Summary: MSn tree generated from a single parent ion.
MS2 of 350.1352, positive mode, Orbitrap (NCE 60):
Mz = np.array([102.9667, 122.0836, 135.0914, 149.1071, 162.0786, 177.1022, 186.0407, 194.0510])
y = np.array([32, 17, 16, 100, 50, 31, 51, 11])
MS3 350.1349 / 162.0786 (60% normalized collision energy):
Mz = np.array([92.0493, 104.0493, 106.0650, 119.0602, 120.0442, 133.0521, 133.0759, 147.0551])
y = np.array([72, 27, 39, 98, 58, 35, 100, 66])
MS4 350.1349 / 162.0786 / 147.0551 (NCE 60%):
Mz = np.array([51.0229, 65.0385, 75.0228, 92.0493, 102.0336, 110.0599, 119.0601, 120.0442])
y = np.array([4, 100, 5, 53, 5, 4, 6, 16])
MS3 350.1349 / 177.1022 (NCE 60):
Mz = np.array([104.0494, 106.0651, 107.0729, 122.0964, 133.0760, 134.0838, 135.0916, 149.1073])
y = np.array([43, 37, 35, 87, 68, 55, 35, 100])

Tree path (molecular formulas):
C17H24N3OS2+, minus C8H14NS2 gives C9H10N2O+, minus CH3 gives C8H7N2O+
C17H24N3OS2+, minus C7H11NS2 gives C10H13N2O+
Selected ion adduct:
[M+H]+
Which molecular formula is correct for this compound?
C17H23N3OS2
Name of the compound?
2-[(4-tert-butyl-1,3-thiazol-2-yl)sulfanyl]-N-[4-(dimethylamino)phenyl]acetamide
Annotated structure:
CN(C)c1ccc(NC(=O)CSc2nc(C(C)(C)C)cs2)cc1
